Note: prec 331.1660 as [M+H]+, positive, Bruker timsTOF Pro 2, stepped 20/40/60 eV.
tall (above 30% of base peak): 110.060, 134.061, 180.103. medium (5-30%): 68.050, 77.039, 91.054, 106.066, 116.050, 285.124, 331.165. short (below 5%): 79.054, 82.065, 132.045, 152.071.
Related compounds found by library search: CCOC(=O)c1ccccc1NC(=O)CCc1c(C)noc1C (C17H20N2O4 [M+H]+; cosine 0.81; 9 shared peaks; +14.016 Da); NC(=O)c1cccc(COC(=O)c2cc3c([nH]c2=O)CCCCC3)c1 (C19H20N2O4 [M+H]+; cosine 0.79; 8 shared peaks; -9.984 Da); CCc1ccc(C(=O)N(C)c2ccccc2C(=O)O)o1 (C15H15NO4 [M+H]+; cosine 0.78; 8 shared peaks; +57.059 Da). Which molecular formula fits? C18H22N2O4. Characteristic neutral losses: C2H6O (ethanol) to 285.124. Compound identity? ethyl 2-[3-(3,5-dimethyl-1,2-oxazol-4-yl)-N-methylpropanamido]benzoate. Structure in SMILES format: CCOC(=O)c1ccccc1N(C)C(=O)CCc1c(C)noc1C.
